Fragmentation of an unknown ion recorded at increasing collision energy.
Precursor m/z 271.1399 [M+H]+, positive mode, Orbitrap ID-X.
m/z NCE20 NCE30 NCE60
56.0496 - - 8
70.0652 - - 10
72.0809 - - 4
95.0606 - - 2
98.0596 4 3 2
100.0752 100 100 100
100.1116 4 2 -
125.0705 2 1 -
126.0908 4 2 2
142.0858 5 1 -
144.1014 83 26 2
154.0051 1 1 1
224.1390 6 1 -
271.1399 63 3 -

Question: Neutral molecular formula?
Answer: C11H18N4O4
Question: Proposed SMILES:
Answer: Cc1ncc([N+](=O)[O-])n1CC(O)CN1CCOCC1
Question: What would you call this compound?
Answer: Morinidazole (R enantiomer)
